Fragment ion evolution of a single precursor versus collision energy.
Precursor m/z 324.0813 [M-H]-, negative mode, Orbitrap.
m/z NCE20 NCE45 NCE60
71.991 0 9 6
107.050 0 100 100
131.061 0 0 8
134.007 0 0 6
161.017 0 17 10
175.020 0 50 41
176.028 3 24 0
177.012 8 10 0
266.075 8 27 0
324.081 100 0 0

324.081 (C17H14N3O2S-) rules the low-energy spectrum, and 107.050 (C7H7O-) rules the high-energy one.
FRAGMENTS: 266.075 C15H12N3S-, 161.017 C8H5N2S-, 107.050 C7H7O-
FORMULA: C17H15N3O2S
SMILES: Cc1ccccc1OCC(=O)Nc1nc(-c2ccncc2)cs1
